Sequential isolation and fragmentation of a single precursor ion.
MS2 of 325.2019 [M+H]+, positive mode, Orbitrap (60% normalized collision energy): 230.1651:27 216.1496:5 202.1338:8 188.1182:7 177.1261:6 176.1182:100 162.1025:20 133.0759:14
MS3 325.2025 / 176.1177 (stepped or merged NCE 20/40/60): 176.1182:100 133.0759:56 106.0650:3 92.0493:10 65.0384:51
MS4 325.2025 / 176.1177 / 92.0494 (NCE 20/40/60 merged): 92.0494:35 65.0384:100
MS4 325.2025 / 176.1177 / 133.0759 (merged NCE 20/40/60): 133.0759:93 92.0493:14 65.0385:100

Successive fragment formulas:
C19H25N4O+, minus C9H11NO gives C10H14N3+, minus C4H8N2 gives C6H6N+
C19H25N4O+, minus C9H11NO gives C10H14N3+, minus C2H5N gives C8H9N2+
{"formula": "C19H24N4O", "smiles": "C1CCC(COc2ccncc2)CN1c1nc(C)nc2c1CCC2"}
